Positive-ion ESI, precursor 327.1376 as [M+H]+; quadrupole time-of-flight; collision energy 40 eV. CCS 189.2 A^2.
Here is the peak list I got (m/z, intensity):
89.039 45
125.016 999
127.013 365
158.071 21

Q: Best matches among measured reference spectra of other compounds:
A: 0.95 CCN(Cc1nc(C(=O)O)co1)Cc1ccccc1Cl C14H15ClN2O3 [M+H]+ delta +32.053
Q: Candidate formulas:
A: C18H19ClN4 (+1.5 ppm), C10H17F3N6O3 (-3.4 ppm), C7H18F4N6O4 (-6.9 ppm); 53 CHNOPSFCl formulas within 10 ppm
Q: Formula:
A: C18H19ClN4
Q: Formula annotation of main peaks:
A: 125.016 C7H6Cl+, 89.039 C7H5+
Q: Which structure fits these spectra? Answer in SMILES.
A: N#Cc1ccc(NC2CCN(Cc3ccc(Cl)cc3)CC2)nc1
